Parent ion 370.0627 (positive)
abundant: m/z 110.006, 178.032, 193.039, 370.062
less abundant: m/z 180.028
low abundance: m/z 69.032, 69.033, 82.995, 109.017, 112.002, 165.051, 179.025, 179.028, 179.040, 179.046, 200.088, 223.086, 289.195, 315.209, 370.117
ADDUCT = [M+Na]+
CANDIDATE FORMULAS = C13H19Cl2N5S (-1.0 ppm), C19H13N3O2S (+1.8 ppm), C10H16ClF6NO3 (+3.4 ppm), C11H17F4N3OS2 (-4.1 ppm), C11H11F6N3O3 (+8.7 ppm); 101 CHNOPSFCl formulas within 10 ppm
FORMULA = C19H13N3O2S
FRAGMENTS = 178.032 C9H8NOS+
RDBE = 15
SMILES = Cc1oc(-c2cccs2)nc1Cn1cc(C#N)c(=O)c2ccccc21
INSTRUMENT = Bruker timsTOF Pro 2
COLLISION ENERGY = stepped 20/40/60 eV
CCS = 197.0
